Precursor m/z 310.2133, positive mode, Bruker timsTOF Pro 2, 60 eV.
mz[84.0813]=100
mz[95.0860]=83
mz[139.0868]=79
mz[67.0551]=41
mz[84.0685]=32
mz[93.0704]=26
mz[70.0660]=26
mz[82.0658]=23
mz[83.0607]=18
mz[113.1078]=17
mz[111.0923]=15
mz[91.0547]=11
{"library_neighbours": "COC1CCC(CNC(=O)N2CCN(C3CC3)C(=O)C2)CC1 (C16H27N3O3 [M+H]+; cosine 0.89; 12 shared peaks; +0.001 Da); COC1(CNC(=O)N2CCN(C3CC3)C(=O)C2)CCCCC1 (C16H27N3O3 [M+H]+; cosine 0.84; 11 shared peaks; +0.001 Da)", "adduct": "[M+H]+", "formula": "C16H27N3O3", "precursor_ion": "C16H28N3O3+", "smiles": "COCC1CCC(NC(=O)N2CCN(C3CC3)C(=O)C2)CC1"}
